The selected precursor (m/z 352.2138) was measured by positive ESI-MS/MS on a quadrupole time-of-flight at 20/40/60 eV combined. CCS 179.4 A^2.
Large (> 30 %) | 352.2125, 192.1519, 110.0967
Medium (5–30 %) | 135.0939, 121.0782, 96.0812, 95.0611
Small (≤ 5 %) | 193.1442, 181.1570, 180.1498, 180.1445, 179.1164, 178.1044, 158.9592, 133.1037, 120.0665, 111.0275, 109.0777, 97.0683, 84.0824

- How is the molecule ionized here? [M+H]+
- Monoisotopic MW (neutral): 351.2059
- What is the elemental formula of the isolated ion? C20H26N5O+
- What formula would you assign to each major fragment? 192.1519 C11H18N3+, 180.1498 C10H18N3+, 135.0939 C8H11N2+, 121.0782 C7H9N2+, 110.0967 C7H12N+, 109.0777 C6H9N2+, 96.0812 C6H10N+, 95.0611 C5H7N2+
- Propose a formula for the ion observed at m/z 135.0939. C8H11N2+
- Loss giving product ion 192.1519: C9H8N2O
- Diagnostic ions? 84.0824 = tetrahydropyridinium (piperidine type)
- Molecular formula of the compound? C20H25N5O
- What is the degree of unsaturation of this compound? 11
- What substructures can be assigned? tertiary amine; benzene ring; piperidine; imidazole
- What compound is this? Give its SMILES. Cn1ccnc1CC1CCCN(CCc2nc(-c3ccccc3)no2)C1
- Exam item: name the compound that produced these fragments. 3-[(1-methyl-1H-imidazol-2-yl)methyl]-1-[2-(3-phenyl-1,2,4-oxadiazol-5-yl)ethyl]piperidine
